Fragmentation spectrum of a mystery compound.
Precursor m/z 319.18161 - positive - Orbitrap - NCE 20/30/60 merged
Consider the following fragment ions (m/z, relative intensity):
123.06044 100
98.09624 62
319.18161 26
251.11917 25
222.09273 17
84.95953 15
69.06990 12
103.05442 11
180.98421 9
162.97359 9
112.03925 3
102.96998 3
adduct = [M+H]+
neutral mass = 318.1744
fragments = 251.11917 C13H16FN2O2+, 222.09273 C12H13FNO2+, 123.06044 C8H8F+, 98.09624 C6H12N+, 69.06990 C5H9+
formula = C18H23FN2O2
rdbe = 8
groups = amide, lactam, benzene ring, aryl fluoride
smiles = Cc1cccc(F)c1CNC(=O)C1CC(=O)N(C2CCCC2)C1
